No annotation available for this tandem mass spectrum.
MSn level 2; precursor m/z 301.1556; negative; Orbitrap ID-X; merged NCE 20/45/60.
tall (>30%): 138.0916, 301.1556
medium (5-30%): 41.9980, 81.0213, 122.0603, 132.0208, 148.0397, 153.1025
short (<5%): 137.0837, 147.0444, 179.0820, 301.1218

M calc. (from [M-H]-): 301.1556 + 1.0073 = 302.1629 Da
Even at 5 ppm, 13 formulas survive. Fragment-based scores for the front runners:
C17H22N2O3 -0.5 ppm, 100%
C11H23N6O2P +2.9 ppm, 100%
C10H19FN8O2 +4.6 ppm, 100%
Tied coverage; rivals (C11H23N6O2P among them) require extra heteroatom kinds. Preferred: C17H22N2O3, -0.5 ppm, RDBE 8.
The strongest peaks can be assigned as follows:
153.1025 C8H13N2O-, loss of C9H8O2
148.0397 C8H6NO2-, loss of C9H15NO
138.0916 C8H12NO-, loss of C9H9NO2
132.0208 C8H4O2-, loss of C9H17N2O
122.0603 C7H8NO-, loss of C10H13NO2
81.0213 C4H3NO-, loss of C13H18NO2
41.9980 CNO-, loss of C16H21NO2; cyanate
Substructures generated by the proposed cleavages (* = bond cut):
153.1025 *NNC1=CC(=O)CC(C)(C)C1
148.0397 *NC(=O)Cc1ccc(O*)cc1
138.0916 *NC1=CC(=O)CC(C)(C)C1
132.0208 *Oc1ccc(CC(*)=O)cc1
Result: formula C17H22N2O3, SMILES COc1ccc(CC(=O)NNC2=CC(=O)CC(C)(C)C2)cc1
